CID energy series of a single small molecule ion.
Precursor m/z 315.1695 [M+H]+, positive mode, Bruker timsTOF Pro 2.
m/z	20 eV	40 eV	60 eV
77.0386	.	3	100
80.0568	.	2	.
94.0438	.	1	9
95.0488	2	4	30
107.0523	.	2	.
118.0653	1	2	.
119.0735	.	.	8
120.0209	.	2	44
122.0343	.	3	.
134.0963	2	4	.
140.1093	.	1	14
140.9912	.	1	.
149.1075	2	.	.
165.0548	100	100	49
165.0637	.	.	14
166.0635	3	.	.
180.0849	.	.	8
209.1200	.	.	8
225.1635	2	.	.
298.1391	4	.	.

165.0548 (C9H9O3+) rules the low-energy spectrum, and 77.0386 (C6H5+) rules the high-energy one.
{"fragments": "165.0548 C9H9O3+; 120.0209 C7H4O2+; 95.0488 C6H7O+; 77.0386 C6H5+", "formula": "C18H22N2O3", "smiles": "COc1cc(CNCc2cccc(N(C)C)c2)cc2c1OCO2", "name": "3-({[(7-methoxy-1,3-dioxaindan-5-yl)methyl]amino}methyl)-N,N-dimethylaniline"}
